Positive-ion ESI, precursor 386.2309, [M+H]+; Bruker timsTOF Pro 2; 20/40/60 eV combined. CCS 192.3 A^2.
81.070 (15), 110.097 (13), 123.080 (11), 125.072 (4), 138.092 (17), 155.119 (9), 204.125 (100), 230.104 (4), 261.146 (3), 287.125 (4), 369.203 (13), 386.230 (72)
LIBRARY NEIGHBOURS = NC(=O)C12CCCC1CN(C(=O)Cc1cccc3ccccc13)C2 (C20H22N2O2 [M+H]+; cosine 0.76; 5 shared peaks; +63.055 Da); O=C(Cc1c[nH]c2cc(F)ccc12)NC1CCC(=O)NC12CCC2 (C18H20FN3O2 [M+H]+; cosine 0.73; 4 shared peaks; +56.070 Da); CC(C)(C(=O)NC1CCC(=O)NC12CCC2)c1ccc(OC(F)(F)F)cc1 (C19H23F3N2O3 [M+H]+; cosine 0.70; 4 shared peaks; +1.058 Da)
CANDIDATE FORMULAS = C18H31F4NO3 (-1.0 ppm), C19H27N7O2 (+2.6 ppm), C23H31NO4 (-4.4 ppm), C19H32FN3O2S (+9.6 ppm); 46 CHNOPSFCl formulas within 10 ppm
FORMULA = C19H27N7O2
RDBE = 10
NAME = 2-[({[1-(4,6-dimethylpyrimidin-2-yl)-3-methyl-1H-pyrazol-5-yl]carbamoyl}methyl)amino]cyclohexane-1-carboxamide
SMILES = N(C(=O)CNC1CCCCC1C(N)=O)c1cc(C)nn1-c1nc(C)cc(C)n1
